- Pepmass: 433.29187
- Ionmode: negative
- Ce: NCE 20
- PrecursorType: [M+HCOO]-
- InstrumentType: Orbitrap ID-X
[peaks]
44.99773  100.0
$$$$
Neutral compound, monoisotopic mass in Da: 388.2951. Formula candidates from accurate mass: C21H44N2S2 (-2.4 ppm), C21H36N6O (-3.6 ppm), C23H39F3O (-4.2 ppm); 8 CHNOPSFCl formulas within 5 ppm. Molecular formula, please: C21H36N6O. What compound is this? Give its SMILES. CN(C)CCN1CCC(NC(=O)NCC2CCN(c3ccncc3)CC2)CC1.
